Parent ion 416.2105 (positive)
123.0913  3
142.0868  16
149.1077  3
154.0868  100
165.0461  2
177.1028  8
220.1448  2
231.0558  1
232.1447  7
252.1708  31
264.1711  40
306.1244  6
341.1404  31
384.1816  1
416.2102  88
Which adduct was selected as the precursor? [M+H]+. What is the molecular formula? C21H26FN5O3. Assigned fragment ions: 341.1404 C18H18FN4O2+, 264.1711 C14H22N3O2+, 154.0868 C8H12NO2+. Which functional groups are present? lactam; methoxy; benzene ring; pyrazole; aryl fluoride. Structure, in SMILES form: COCCN1C(=O)CC(CNc2nc3cc(F)ccc3o2)C1c1cnn(C(C)C)c1. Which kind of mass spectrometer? Bruker timsTOF Pro 2. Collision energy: 20 eV. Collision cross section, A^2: 202.6.
